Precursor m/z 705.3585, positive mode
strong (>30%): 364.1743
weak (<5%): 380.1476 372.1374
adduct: [2M+Na]+
neutral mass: 341.1852
formula: C18H23N5O2
instrument: Bruker timsTOF Pro 2
collision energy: 20 eV
ccs: 261.7
